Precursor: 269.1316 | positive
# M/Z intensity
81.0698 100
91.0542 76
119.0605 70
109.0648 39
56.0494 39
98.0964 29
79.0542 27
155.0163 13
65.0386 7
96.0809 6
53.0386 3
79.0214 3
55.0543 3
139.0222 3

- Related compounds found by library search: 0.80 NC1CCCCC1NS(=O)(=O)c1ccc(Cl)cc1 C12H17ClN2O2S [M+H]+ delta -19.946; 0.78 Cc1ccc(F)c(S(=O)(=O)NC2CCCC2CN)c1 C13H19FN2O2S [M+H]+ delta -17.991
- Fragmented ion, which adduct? [M+H]+
- Theoretical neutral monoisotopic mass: 268.1245
- Suggest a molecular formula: C13H20N2O2S
- SMILES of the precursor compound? Cc1ccc(S(=O)(=O)NC2CCCCC2N)cc1
- Instrument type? Orbitrap ID-X
- CE: NCE 60%
